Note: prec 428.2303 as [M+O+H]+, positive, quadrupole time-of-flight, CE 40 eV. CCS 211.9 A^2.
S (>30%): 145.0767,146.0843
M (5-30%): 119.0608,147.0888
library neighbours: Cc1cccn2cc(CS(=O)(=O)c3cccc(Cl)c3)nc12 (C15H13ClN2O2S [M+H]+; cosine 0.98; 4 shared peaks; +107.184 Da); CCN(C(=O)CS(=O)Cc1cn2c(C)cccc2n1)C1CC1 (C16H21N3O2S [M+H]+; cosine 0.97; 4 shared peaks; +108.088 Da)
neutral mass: 411.2270
formula: C22H29N5O3
precursor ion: C22H30N5O4+
smiles: CCOC1(c2nc(C3CCCO3)no2)CCN(Cc2cn3cc(C)ccc3n2)CC1
